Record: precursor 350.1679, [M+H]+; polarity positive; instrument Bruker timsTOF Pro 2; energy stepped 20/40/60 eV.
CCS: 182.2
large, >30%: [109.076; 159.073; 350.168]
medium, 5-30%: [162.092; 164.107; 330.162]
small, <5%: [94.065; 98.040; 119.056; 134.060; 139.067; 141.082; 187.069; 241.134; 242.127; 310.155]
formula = C18H21F2N3O2
smiles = Cc1ccc2c(c1)OC(C)CN2C(=O)Cc1c(C)nn(C(F)F)c1C
